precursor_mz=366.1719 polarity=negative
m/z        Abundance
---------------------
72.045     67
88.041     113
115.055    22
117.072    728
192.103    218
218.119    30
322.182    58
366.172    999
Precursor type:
[M-H]-
Monoisotopic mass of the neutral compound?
367.1784
Suggest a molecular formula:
C22H25NO4
Characteristic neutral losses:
CO2 (carbon dioxide) to 322.182
Key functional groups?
carboxylic acid; amide; benzene ring; pyrrolidine
Structure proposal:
Cc1ccccc1COC(C)C(=O)N1CC(C(=O)O)C(c2ccccc2)C1
Instrument:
Bruker timsTOF Pro 2
Which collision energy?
stepped 20/40/60 eV
Collision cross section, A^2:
193.8
